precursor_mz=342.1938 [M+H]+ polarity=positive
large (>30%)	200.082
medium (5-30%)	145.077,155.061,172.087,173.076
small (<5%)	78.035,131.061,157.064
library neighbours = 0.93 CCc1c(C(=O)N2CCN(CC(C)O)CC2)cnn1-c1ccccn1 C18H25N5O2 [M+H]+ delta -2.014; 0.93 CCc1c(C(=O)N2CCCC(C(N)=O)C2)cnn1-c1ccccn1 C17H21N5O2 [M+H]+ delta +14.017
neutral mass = 341.1852
candidate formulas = C15H24FN5O3 (+0.6 ppm), C18H23N5O2 (+4.0 ppm), C13H21F2N9 (-6.7 ppm), C16H33Cl2NO2 (-6.8 ppm), C13H23F4N5O (+7.8 ppm); 30 CHNOPSFCl formulas within 10 ppm
formula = C18H23N5O2
fragments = 200.082 C11H10N3O+, 172.087 C10H10N3+, 155.061 C10H7N2+, 78.035 C5H4N+
smiles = c1ccc(-n2ncc(C(=O)N3CCCC(C(=O)NC)C3)c2CC)nc1
name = 1-[5-ethyl-1-(pyridin-2-yl)-1H-pyrazole-4-carbonyl]-N-methylpiperidine-3-carboxamide
instrument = Bruker timsTOF Pro 2
collision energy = 40 eV
